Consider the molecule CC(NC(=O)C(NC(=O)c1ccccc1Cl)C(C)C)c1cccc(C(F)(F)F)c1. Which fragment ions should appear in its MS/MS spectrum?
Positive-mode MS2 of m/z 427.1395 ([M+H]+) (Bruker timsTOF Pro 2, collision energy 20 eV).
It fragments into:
138.995 77
173.058 29
190.085 38
210.068 999
238.063 671
